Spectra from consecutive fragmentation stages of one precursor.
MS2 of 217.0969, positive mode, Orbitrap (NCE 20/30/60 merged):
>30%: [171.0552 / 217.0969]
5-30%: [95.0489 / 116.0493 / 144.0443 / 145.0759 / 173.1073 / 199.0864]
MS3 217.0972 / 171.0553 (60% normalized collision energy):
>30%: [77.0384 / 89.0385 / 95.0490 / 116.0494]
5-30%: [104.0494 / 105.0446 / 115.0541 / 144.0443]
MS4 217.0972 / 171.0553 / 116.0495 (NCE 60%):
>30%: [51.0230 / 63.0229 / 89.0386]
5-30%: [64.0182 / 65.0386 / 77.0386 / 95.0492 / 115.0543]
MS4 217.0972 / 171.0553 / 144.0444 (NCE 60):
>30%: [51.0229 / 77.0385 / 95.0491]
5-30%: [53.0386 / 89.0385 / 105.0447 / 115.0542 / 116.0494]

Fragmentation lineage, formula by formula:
C12H13N2O2+, minus C2H6O gives C10H7N2O+, minus C2HNO gives C8H6N+
C12H13N2O2+, minus C2H6O gives C10H7N2O+, minus CHN gives C9H6NO+
How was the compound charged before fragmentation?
[M+H]+
Which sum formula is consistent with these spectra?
C12H12N2O2
Elucidated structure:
CCn1ncc(C(=O)O)c1-c1ccccc1
